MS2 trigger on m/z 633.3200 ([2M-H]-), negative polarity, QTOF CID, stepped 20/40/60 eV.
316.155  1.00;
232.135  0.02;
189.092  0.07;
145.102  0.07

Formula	C18H23NO4
Fragments	316.155 C18H22NO4-; 189.092 C12H13O2-; 145.102 C11H13-
Rdbe	8
Smiles	CC1(C(=O)N2CCOC(CC(=O)O)C2)CCCc2ccccc21
